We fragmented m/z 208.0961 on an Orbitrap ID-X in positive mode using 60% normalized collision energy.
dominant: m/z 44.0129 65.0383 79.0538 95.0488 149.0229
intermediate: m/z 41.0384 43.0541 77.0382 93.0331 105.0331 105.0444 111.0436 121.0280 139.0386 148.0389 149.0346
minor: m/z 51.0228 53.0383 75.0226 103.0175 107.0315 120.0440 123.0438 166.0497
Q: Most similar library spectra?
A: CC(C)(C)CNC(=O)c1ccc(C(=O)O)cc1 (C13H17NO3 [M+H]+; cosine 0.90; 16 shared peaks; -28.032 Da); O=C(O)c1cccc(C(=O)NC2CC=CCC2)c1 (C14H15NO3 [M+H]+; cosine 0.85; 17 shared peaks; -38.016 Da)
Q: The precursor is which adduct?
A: [M+H]+
Q: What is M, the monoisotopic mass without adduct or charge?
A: 207.0895
Q: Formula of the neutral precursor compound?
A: C11H13NO3
Q: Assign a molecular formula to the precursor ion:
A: C11H14NO3+
Q: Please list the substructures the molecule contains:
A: carboxylic acid; amide; benzene ring
Q: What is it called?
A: N-Isopropylterephthalamic acid
Q: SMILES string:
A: c1(C(=O)NC(C)C)ccc(C(=O)O)cc1
